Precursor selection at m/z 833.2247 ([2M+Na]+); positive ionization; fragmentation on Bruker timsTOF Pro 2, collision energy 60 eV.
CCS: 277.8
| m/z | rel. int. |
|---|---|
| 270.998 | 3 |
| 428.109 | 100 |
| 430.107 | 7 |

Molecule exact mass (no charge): 405.1181. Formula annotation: C19H23N3O3S2.
